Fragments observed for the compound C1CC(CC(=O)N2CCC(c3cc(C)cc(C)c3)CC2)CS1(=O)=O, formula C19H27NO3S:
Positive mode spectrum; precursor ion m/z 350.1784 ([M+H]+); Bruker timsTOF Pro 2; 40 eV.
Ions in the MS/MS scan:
dominant: m/z 256.1706 [C17H22NO+]
intermediate: m/z 133.0329 [C5H9O2S+], 190.1600 [C13H20N+], 284.2019 [C19H26NO+]
minor: m/z 84.0817 [C5H10N+], 161.0272 [C6H9O3S+], 216.1392 [C14H18NO+]
